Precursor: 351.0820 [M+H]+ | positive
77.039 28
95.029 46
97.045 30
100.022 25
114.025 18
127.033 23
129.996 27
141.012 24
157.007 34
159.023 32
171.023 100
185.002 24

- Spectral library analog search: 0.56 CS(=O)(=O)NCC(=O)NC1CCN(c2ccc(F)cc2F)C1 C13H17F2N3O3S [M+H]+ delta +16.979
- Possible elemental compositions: C10H19N6O2PS2 (-0.4 ppm), C16H15FN2O4S (+3.0 ppm), C17H16FO5P (+8.0 ppm); 131 CHNOPSFCl formulas within 10 ppm
- State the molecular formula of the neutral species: C16H15FN2O4S
- What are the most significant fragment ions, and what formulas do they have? 185.002 C6H5N2O3S+; 157.007 C5H5N2O2S+; 127.033 C5H7N2S+; 114.025 C4H6N2S+; 100.022 C4H6NS+; 97.045 C6H6F+; 95.029 C6H4F+; 77.039 C6H5+
- Neutral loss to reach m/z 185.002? C10H11FO
- Chemical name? prop-2-en-1-yl 2-[2-(2-fluorophenoxy)acetamido]-4-methyl-1,3-thiazole-5-carboxylate
- Top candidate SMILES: C=CCOC(=O)c1sc(NC(=O)COc2ccccc2F)nc1C
- Instrument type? Bruker timsTOF Pro 2
- CE: 60 eV
- CCS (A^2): 181.9
